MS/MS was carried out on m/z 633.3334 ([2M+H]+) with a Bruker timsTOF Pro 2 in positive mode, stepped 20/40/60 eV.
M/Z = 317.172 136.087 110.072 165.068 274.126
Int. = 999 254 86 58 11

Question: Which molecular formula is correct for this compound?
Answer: C15H20N6O2
Question: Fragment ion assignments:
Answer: 317.172 C15H21N6O2+; 165.068 C8H9N2O2+; 136.087 C7H10N3+; 110.072 C5H8N3+
Question: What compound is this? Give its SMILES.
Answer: C1CCn2c1nnc2C(C)NC(=O)c1ccc(=O)n(CCC)n1
